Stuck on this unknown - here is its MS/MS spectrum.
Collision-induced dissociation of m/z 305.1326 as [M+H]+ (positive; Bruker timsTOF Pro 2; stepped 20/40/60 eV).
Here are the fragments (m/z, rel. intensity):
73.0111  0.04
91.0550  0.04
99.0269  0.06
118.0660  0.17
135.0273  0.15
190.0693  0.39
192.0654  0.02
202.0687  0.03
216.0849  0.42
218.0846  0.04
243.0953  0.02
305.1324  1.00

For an [M+H]+ ion, the uncharged species has mass 305.1326 - 1.0073 = 304.1253 Da.
42 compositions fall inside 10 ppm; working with C16H20N2O2S (+2.5 ppm; RDBE 8).
Going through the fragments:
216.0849 C13H14NS+, loss of C3H7NO2
190.0693 C11H12NS+, loss of C5H9NO2
91.0550 C7H7+, loss of C9H14N2O2S
These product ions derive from COCC(=O)NC(C)c1sc(-c2ccc(C)cc2)nc1C, molecular formula C16H20N2O2S.
The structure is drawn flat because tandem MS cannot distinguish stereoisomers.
